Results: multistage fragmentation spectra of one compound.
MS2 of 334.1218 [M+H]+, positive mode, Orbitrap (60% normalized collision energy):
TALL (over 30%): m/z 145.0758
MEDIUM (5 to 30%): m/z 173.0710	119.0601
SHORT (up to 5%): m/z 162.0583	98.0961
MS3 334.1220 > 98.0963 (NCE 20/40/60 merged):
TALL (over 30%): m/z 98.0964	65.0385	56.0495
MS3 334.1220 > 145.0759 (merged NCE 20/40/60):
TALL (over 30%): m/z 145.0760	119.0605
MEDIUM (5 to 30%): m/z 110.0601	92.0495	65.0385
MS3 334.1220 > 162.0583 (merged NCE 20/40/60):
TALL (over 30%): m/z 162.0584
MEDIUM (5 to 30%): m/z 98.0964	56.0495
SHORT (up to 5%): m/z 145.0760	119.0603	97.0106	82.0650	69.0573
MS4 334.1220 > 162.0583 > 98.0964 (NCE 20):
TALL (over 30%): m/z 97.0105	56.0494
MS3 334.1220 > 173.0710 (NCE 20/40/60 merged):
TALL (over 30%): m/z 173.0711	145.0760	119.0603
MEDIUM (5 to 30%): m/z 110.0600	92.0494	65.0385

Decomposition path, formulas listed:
C16H20N3O3S+ -(C10H8N2O3S)-> C6H12N+
C16H20N3O3S+ -(C7H11NO3S)-> C9H9N2+
C16H20N3O3S+ -(C10H8N2O)-> C6H12NO2S+ -(O2S)-> C6H12N+
C16H20N3O3S+ -(C6H11NO2S)-> C10H9N2O+
{"formula": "C16H19N3O3S", "smiles": "Cc1cccn2cc(CC(=O)N3CC4CS(=O)(=O)CC4C3)nc12"}
